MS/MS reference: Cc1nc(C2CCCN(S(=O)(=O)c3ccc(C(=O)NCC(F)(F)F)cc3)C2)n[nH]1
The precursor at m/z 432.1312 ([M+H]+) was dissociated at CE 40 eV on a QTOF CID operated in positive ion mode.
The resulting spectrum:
432.131,100 = C17H21F3N5O3S+; 110.072,81 = C5H8N3+; 333.102,54 = C15H17N4O3S+; 165.114,34 = C8H13N4+; 269.140,27; 105.034,14 = C7H5O+; 150.103,12 = C8H12N3+; 123.079,10
CCS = 203.9
